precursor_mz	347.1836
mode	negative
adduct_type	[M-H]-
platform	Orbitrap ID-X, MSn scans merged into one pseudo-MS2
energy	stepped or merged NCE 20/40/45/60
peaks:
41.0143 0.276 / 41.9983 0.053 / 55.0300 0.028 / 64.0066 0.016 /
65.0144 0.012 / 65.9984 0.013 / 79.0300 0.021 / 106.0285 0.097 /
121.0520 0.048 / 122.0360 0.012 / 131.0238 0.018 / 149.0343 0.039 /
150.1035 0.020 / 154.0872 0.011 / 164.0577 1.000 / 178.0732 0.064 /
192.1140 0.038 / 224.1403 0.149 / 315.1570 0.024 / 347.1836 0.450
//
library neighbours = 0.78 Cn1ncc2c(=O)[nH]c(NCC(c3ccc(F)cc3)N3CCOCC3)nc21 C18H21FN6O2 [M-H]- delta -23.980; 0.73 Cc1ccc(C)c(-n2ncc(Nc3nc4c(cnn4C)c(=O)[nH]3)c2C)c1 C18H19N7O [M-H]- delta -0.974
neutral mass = 348.1910
formula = C16H24N6O3
fragments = 178.0732 C7H8N5O-, 164.0577 C6H6N5O-, 121.0520 C5H5N4-, 106.0285 C4H2N4-, 41.9983 CNO-
smiles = COC(=O)C1CCN(CCCNc2nc3c(cnn3C)c(=O)[nH]2)CC1
